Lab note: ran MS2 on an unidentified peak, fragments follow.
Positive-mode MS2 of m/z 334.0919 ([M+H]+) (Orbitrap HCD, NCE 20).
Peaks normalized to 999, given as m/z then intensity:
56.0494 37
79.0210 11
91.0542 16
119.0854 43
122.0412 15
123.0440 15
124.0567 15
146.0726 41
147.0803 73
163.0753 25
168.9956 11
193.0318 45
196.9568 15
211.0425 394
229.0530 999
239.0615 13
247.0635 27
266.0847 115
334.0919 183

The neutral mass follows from [M+H]+ as 334.0919 - 1.0073 = 333.0846 Da.
Mass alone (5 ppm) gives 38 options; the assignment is C14H17F2NO4S, error 0.0 ppm, RDBE 6.
Here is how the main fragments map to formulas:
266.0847 C13H16NO3S+, loss of CH2F2O
211.0425 C10H11O3S+, loss of C4H7F2NO
193.0318 C10H9O2S+, loss of C4H9F2NO2
147.0803 C10H11O+, loss of C4H7F2NO3S
119.0854 C9H11+, loss of C5H7F2NO4S
Result: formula C14H17F2NO4S, SMILES CC1(C)Cc2cccc(S(=O)(=O)N3CC(OC(F)F)C3)c2O1
